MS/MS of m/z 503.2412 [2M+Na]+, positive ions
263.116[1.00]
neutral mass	240.1263
formula	C15H16N2O
precursor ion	C30H32N4NaO2+
fragments	263.116 C15H16N2NaO+
instrument	Bruker timsTOF Pro 2
collision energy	60 eV
ccs	217.0
